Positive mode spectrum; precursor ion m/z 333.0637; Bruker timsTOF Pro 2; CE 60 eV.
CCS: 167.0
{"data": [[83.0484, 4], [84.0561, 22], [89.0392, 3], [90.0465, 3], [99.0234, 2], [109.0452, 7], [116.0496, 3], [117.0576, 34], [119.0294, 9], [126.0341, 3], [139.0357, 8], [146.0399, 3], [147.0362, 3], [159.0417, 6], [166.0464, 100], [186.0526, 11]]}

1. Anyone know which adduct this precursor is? [M+H]+
2. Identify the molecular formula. C12H11F3N4O2S
3. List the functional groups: aniline nitrogen; sulfonamide; benzene ring; trifluoromethyl
4. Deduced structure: Cn1nncc1S(=O)(=O)N1CCc2c1cccc2C(F)(F)F
5. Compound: 1-[(1-methyl-1H-1,2,3-triazol-5-yl)sulfonyl]-4-(trifluoromethyl)-2,3-dihydro-1H-indole
